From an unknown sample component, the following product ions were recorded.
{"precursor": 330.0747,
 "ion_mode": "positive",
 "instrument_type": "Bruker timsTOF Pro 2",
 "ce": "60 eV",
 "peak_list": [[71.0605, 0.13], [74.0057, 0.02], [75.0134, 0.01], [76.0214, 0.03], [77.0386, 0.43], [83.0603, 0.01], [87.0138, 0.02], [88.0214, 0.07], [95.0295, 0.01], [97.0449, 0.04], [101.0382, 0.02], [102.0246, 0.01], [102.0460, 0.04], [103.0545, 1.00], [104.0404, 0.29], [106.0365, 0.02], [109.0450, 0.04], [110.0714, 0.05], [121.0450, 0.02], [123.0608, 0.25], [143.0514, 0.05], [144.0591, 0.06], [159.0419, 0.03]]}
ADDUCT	[M+H]+
FORMULA	C13H16FN3O2S2
GROUPS	sulfone; benzene ring; aryl fluoride
SMILES	CC(c1ccccc1F)S(=O)(=O)Cc1nsc(N(C)C)n1
